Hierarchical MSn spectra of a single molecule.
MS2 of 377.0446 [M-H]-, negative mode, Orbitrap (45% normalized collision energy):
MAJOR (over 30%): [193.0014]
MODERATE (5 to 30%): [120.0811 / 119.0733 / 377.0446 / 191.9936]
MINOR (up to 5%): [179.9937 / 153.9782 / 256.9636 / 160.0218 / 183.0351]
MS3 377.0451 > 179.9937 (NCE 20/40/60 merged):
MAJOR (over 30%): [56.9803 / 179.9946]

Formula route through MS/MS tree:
C17H17N2O2S3- -(C9H11NO2S)-> C8H6NS2-
What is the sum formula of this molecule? C17H18N2O2S3. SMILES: Cc1cc(C)cc(NS(=O)(=O)c2cc(-c3nc(C)cs3)sc2C)c1.
